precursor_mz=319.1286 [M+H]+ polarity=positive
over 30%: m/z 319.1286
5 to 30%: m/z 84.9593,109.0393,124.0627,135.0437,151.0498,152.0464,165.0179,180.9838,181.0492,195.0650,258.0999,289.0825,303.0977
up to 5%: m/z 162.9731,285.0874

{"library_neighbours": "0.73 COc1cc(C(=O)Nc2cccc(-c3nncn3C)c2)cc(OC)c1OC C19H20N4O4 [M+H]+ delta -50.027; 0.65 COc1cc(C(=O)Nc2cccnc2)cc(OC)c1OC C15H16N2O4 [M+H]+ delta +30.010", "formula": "C16H18N2O5", "fragments": "303.0977 C15H15N2O5+; 289.0825 C14H13N2O5+; 258.0999 C14H14N2O3+; 195.0650 C10H11O4+; 151.0498 C7H7N2O2+; 135.0437 C8H7O2+; 124.0627 C6H8N2O+; 109.0393 C5H5N2O+", "diagnostic_ions": "135.0437 = methylenedioxybenzyl or methoxybenzoyl", "smiles": "COc1ccc(NC(=O)c2cc(OC)c(OC)c(OC)c2)cn1", "instrument": "Orbitrap ID-X", "collision_energy": "NCE 20/45/60 merged"}
